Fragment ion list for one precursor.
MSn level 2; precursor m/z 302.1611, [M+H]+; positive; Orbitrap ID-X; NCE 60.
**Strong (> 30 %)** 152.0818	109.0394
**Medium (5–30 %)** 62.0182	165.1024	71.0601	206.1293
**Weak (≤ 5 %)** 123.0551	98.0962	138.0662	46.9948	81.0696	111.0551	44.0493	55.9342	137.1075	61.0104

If [M+H]+ is correct, the neutral compound is 302.1611 - 1.0073 = 301.1538 Da.
Searched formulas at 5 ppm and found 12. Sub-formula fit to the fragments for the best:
C15H19N5O2 -0.2 ppm, 90%
C10H20ClN9 +2.7 ppm, 72%
C10H22F3N5S -3.2 ppm, 16%
C9H25Cl2N7 -3.4 ppm, 64%
C12H20FN5O3 -4.0 ppm, 90%
Tied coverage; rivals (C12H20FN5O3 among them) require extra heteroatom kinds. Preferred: C15H19N5O2, -0.2 ppm, RDBE 9.
Fragment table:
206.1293 C11H16N3O+, loss of C4H4N2O
165.1024 C9H13N2O+, loss of C6H7N3O
152.0818 C7H10N3O+, loss of C8H10N2O
138.0662 C6H8N3O+, loss of C9H12N2O
123.0551 C6H7N2O+, loss of C9H13N3O
109.0394 C5H5N2O+, loss of C10H15N3O
98.0962 C6H12N+, loss of C9H8N4O2
Annotated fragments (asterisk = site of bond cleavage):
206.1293 *CC1CCCN(c2cc(=O)n(C)cn2)C1
123.0551 *C(*)COc1ncccn1
98.0962 *CC1CCCN(*)C1
Identified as Cn1cnc(N2CCCC(COc3ncccn3)C2)cc1=O (molecular formula C15H19N5O2).
